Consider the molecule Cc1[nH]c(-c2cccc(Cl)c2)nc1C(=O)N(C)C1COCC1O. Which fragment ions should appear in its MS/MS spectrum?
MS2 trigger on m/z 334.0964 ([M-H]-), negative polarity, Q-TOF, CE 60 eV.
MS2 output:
strong (>30%): 191.038 [C10H8ClN2-]
medium (5-30%): 155.061 [C10H7N2-] 190.031 216.034 [C11H7ClN3-] 248.059 [C12H11ClN3O-]
weak (<5%): 180.056 219.033 [C11H8ClN2O-] 223.075 230.048 [C12H9ClN3-] 274.075 [C14H13ClN3O-]
